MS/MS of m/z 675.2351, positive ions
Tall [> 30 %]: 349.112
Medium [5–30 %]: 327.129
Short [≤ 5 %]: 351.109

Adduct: [2M+Na]+
Formula: C14H19FN4O2S
Instrument: Bruker timsTOF Pro 2
Collision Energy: 20 eV
Ccs: 239.7
